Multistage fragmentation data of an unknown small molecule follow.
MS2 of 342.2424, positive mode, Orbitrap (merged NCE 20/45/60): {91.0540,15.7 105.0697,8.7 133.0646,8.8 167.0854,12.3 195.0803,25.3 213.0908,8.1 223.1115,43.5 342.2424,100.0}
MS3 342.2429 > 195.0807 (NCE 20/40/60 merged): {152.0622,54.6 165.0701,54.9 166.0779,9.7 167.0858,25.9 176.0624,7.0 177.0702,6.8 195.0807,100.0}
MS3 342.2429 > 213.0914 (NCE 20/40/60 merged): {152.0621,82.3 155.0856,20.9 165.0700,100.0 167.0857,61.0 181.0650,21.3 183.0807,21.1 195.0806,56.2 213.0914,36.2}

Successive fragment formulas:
C22H32NO2+ -(C8H21NO)-> C14H11O+
C22H32NO2+ -(C8H19N)-> C14H13O2+
1. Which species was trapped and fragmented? [M+H]+
2. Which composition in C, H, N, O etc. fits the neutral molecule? C22H31NO2
3. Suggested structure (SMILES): CC(C)N(CCC(c1ccccc1)c1cc(CO)ccc1O)C(C)C
4. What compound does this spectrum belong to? Desfesoterodine
